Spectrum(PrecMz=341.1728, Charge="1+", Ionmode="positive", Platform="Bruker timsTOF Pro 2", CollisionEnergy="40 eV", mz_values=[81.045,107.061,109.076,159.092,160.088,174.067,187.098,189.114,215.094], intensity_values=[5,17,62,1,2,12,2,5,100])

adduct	[M+H]+
neutral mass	340.1648
formula	C17H20N6O2
smiles	Cc1cc(C)nc(-n2cc(C(=O)OCCCn3cccn3)c(C)n2)n1
